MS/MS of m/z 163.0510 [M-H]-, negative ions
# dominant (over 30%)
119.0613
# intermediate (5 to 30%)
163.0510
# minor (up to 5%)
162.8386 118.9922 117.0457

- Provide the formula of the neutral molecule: C8H8N2O2
- Tentative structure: O=C(O)c1cncnc1C1CC1
- Instrument: Orbitrap ID-X
- Energy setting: NCE 15%
